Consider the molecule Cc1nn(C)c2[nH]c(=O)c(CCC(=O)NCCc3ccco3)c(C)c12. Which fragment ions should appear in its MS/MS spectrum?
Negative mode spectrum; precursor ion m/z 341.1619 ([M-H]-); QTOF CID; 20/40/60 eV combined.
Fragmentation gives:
INTENSE, 30-100%: m/z 341.1619 [C18H21N4O3-]
MODERATE, 5-30%: m/z 188.0828 [C10H10N3O-] 202.0987 [C11H12N3O-] 215.0703 227.0937 [C12H11N4O-] 229.1092 [C12H13N4O-] 230.0940 [C12H12N3O2-]
